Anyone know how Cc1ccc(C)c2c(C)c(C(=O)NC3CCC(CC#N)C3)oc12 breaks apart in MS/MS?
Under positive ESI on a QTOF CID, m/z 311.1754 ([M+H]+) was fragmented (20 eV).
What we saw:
| m/z | rel. int. | ion |
|---|---|---|
| 108.0818 | 145 | C7H10N+ |
| 133.1019 | 20 | C10H13+ |
| 161.0968 | 641 | C11H13O+ |
| 187.0762 | 823 | C12H11O2+ |
| 204.1028 | 54 | C12H14NO2+ |
| 311.1769 | 999 | C19H23N2O2+ |
